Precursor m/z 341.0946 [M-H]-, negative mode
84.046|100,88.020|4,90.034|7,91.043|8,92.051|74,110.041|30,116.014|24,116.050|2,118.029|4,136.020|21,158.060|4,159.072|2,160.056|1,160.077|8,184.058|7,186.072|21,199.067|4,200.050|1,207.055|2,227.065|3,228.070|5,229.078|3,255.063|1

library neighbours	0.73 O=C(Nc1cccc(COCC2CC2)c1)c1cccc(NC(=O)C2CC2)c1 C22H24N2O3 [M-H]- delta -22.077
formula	C18H15FN2O4
precursor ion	C18H14FN2O4-
fragments	186.072 C12H9FN-; 184.058 C12H7FN-; 160.077 C10H10NO-; 116.014 C7H2NO-; 110.041 C6H5FN-; 92.051 C6H6N-; 91.043 C6H5N-; 84.046 C4H6NO-
smiles	O=C(Nc1cccc(F)c1)c1cccc(NC(=O)C2CC2C(=O)O)c1
name	2-({3-[(3-fluorophenyl)carbamoyl]phenyl}carbamoyl)cyclopropane-1-carboxylic acid
instrument	Bruker timsTOF Pro 2
collision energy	60 eV
ccs	175.4
